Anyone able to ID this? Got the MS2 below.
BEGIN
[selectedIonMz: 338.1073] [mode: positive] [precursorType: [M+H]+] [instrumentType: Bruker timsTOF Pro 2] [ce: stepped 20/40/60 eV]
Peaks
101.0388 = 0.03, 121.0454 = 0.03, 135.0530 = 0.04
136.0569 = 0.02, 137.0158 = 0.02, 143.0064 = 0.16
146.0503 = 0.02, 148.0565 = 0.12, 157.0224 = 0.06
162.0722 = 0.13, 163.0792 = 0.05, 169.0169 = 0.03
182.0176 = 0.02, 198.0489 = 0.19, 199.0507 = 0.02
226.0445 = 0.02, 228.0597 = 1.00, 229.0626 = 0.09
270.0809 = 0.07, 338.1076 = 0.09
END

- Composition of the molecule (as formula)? C16H17ClFN3O2
- Which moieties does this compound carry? tertiary amine; benzene ring; morpholine; aryl fluoride; aryl chloride
- SMILES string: Fc1ccc(C2CN(Cc3noc(C4CC4)n3)CCO2)c(Cl)c1
